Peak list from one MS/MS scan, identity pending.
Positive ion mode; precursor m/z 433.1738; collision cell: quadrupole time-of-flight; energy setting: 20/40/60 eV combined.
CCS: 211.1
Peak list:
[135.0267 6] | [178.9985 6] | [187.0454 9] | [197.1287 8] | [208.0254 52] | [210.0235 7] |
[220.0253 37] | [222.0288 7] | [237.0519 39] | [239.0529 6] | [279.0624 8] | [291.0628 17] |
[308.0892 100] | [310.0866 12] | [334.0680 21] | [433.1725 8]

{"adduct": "[M+H]+", "formula": "C21H28N4O2S2", "smiles": "Cc1nc(-c2cc3c(s2)CCN(C(=O)CCNC(=O)NC2CCCCC2)C3)cs1"}
